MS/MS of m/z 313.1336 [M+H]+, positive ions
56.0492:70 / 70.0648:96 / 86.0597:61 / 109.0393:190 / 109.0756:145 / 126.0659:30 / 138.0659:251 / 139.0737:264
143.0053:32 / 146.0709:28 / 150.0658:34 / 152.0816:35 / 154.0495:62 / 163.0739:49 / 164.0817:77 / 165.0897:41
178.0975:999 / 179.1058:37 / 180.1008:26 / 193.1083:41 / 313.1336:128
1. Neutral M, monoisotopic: 312.1256
2. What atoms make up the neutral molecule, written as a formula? C13H20N4O3S
3. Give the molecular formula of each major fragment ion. 178.0975 C9H12N3O+; 139.0737 C6H9N3O+; 138.0659 C6H8N3O+; 109.0393 C5H5N2O+; 70.0648 C4H8N+
4. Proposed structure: COc1ccnc(N2CCC(N(C)S(=O)(=O)C3CC3)C2)n1
5. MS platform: Orbitrap ID-X
6. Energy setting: NCE 45%
